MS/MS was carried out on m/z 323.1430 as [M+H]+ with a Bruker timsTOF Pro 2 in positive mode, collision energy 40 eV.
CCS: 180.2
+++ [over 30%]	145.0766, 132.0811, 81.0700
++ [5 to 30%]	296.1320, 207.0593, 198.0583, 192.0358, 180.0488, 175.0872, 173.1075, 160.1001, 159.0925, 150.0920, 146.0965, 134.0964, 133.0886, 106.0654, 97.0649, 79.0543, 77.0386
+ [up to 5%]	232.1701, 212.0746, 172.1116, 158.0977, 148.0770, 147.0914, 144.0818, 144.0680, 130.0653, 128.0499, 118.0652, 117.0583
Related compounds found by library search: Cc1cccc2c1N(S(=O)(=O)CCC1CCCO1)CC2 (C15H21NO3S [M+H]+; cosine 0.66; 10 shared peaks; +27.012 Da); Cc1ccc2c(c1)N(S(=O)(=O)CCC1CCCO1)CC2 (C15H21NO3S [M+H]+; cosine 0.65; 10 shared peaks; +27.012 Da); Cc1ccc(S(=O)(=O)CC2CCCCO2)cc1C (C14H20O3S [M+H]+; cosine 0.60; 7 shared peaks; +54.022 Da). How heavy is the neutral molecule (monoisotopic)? 322.1351. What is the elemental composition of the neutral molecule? C16H22N2O3S. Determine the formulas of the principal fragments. 207.0593 C10H11N2OS+, 192.0358 C9H8N2OS+, 145.0766 C9H9N2+, 134.0964 C9H12N+, 133.0886 C9H11N+, 132.0811 C9H10N+, 81.0700 C6H9+, 79.0543 C6H7+. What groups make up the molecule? aniline nitrogen, nitrile, sulfonamide, benzene ring. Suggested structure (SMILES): CC(C)(C#N)c1ccc(NS(=O)(=O)CC2CCCCO2)cc1.
